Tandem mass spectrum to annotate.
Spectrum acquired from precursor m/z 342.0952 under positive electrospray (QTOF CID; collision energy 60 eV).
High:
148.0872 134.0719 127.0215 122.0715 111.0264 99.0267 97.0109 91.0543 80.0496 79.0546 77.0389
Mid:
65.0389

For [M+H]+ the neutral molecule weighs 342.0952 - 1.0073 = 341.0879.
Accurate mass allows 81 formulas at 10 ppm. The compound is C14H19N3O3S2 (+3.3 ppm, 7 rings plus double bonds).
Here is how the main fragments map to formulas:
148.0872 C8H10N3+, loss of C6H10O3S2
134.0719 C7H8N3+, loss of C7H12O3S2
122.0715 C6H8N3+, loss of C8H12O3S2
111.0264 C6H7S+, loss of C8H13N3O3S
99.0267 C5H7S+, loss of C9H13N3O3S
97.0109 C5H5S+, loss of C9H15N3O3S
65.0389 C5H5+, loss of C9H15N3O3S2
Cleaved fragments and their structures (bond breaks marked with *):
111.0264 *c1cc(C)c(C)s1
The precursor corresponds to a C14H19N3O3S2 species with structure O1CCC(c2cc(NS(=O)(=O)c3cc(C)c(C)s3)n[nH]2)CC1.
